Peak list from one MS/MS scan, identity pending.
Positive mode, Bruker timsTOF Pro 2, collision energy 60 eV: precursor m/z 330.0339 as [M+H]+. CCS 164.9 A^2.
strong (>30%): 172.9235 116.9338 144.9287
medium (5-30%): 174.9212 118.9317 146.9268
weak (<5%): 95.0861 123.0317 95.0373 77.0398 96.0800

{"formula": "C13H16BrNO4", "name": "2-[1-(5-bromofuran-3-carbonyl)azepan-4-yl]acetic acid", "smiles": "O=C(O)CC1CCCN(C(=O)c2coc(Br)c2)CC1"}
